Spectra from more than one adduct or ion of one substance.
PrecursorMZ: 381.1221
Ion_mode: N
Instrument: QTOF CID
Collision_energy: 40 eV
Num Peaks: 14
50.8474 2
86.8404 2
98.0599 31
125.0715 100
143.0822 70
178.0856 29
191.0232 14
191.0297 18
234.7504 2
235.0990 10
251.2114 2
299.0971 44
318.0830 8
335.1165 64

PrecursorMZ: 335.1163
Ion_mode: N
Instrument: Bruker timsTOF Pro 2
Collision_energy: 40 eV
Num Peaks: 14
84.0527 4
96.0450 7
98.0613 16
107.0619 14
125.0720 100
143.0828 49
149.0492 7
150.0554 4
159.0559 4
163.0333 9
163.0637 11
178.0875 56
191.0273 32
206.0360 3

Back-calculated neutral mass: 336.1239 from 381.1221 as [M+HCOO]-; 336.1236 from 335.1163 as [M-H]-.
From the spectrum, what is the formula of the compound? C17H21ClN2O3
Interpreted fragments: from the [M+HCOO]- precursor, 335.1165 C17H20ClN2O3-; 299.0971 C17H16ClN2O-; 143.0822 C6H11N2O2-; 125.0715 C6H9N2O-; 98.0599 C5H8NO-
Annotated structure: C(=O)(N1CCCC(O)(C(N)=O)C1)C1(Cc2ccccc2Cl)CC1
